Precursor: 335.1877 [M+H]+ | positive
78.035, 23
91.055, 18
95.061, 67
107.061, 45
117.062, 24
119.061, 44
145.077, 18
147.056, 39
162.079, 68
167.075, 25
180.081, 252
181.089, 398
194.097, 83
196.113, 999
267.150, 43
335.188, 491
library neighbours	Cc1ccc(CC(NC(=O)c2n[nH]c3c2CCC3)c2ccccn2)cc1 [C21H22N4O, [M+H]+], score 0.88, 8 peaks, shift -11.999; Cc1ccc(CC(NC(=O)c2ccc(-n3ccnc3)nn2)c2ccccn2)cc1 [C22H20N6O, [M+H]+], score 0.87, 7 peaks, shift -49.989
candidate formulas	C10H23FN10S (-2.3 ppm), C16H30O5S (-2.9 ppm), C20H22N4O (+3.2 ppm); 30 CHNOPSFCl formulas within 10 ppm
formula	C20H22N4O
smiles	Cc1ccc(CC(NC(=O)C(C)n2cccn2)c2ccccn2)cc1
instrument	Bruker timsTOF Pro 2
collision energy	stepped 20/40/60 eV
ccs	174.1
